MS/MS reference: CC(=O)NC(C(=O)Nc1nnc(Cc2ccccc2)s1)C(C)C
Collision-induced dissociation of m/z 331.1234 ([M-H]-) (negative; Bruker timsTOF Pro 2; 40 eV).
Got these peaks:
140.0815 100
190.0443 32 C9H8N3S-
182.0935 16
155.0932 12
72.9864 11
148.0222 8
97.0277 7
172.0547 5
CCS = 188.0
